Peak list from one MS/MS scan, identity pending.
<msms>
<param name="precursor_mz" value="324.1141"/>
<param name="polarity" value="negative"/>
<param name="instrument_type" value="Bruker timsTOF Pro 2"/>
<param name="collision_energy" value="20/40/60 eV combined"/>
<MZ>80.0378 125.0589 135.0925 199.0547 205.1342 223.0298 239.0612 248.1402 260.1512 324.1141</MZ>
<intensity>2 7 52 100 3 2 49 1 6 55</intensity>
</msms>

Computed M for [M-H]-: 324.1141 + 1.0073 = 325.1214
46 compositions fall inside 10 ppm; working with C13H19N5O3S (+1.6 ppm; RDBE 7).
Peak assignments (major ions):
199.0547 C8H11N2O2S-, loss of C5H7N3O
135.0925 C8H11N2-, loss of C5H7N3O3S
Our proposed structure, CC(C)c1nc(NS(=O)(=O)c2cn3c(n2)CCCC3C)no1, matches the formula C13H19N5O3S.
